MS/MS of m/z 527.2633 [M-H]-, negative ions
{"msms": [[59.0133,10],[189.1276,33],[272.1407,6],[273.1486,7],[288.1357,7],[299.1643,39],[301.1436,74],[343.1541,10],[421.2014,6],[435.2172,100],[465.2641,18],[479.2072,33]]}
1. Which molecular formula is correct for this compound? C30H40O8
2. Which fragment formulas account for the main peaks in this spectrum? 479.2072 C28H31O7-; 435.2172 C27H31O5-; 301.1436 C18H21O4-; 299.1643 C19H23O3-; 189.1276 C13H17O-
3. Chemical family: Steroids and steroid derivatives
4. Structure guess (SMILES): CC(CC(=O)CC(C)C1CC(=O)C2(C)C3=C(C(=O)C(O)C12C)C1(C)CCC(=O)C(C)(C)C1CC3=O)C(=O)O
5. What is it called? Deacetyl ganoderic acid F
6. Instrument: Orbitrap ID-X
7. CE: NCE 60%
